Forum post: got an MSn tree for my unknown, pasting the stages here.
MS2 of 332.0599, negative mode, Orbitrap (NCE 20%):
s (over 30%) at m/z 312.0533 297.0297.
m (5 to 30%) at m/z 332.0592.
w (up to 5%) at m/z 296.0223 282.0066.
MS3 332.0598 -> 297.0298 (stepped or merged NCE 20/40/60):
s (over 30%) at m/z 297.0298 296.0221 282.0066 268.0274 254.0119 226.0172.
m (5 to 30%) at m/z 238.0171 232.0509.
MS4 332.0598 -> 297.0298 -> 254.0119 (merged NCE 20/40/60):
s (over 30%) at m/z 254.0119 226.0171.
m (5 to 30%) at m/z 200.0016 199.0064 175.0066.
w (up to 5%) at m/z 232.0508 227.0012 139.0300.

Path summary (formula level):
C16H12ClFN3O2- -(CH4F)-> C15H8ClN3O2- -(C2H3O)-> C13H5ClN3O-
Ion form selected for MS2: [M-H]-
Which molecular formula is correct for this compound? C16H13ClFN3O2
Assigned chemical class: Diazanaphthalenes / Benzodiazines
Resolved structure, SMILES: COc1cc2ncnc(Nc3ccc(Cl)cc3F)c2cc1OC
